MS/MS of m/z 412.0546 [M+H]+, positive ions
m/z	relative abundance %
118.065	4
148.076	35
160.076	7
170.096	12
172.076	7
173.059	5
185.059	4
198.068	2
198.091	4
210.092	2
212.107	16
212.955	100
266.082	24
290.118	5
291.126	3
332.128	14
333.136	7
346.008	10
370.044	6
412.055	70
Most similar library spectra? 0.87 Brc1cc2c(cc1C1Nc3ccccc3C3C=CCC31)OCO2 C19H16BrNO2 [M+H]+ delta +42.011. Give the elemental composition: C21H18BrNO3. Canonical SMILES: CC(=O)c1ccc2c(c1)C1C=CCC1C(c1cc3c(cc1Br)OCO3)N2. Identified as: GPR30 Agonist, G-1. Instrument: Orbitrap ID-X. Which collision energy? NCE 20.
